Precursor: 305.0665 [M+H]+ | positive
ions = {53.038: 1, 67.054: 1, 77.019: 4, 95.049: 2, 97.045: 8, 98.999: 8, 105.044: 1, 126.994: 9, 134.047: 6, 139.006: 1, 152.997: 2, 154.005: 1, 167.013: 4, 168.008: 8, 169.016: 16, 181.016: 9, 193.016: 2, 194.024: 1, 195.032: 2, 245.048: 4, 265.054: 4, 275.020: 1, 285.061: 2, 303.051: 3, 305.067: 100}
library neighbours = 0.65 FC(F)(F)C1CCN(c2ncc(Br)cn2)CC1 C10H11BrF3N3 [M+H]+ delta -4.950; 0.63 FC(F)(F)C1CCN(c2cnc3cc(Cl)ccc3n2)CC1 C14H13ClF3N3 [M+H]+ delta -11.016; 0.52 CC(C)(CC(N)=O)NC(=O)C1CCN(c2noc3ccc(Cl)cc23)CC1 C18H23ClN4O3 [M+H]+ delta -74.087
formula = C13H12ClF3N2O
fragments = 265.054 C13H11ClFN2O+; 245.048 C13H10ClN2O+; 181.016 C8H6ClN2O+; 169.016 C7H6ClN2O+; 168.008 C7H5ClN2O+; 134.047 C7H6N2O+; 97.045 C6H6F+; 77.019 C3H3F2+
smiles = C(F)(F)(F)C1CCN(c2nc3ccc(Cl)cc3o2)CC1
instrument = Orbitrap ID-X
collision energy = NCE 20/60/75 merged
